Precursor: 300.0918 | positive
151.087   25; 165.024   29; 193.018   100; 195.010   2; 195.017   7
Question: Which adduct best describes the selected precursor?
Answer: [M+H]+
Question: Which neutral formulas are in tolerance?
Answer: C14H13N5OS (+1.5 ppm), C9H17NO10 (-2.4 ppm), C11H19F2NO2S2 (+6.7 ppm), C14H10FN5O2 (+8.9 ppm); 37 CHNOPSFCl formulas within 10 ppm
Question: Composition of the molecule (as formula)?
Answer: C14H13N5OS
Question: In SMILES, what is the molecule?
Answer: Cc1cccc(NC(=O)CSc2ncc(C#N)c(N)n2)c1
Question: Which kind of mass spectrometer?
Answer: Bruker timsTOF Pro 2
Question: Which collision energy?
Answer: 20 eV
Question: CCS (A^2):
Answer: 171.2
